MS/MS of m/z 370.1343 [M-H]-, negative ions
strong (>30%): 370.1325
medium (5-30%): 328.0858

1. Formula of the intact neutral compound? C18H21N5O2S
2. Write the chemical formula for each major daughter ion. 328.0858 C15H14N5O2S-
3. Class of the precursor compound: Benzenoids > Benzene and substituted derivatives > Benzenesulfonyl compounds
4. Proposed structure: Cc1ncc(-c2ccnc(Nc3ccc(S(C)(=O)=O)cc3)n2)n1C(C)C
5. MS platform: Orbitrap ID-X
6. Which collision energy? NCE 20
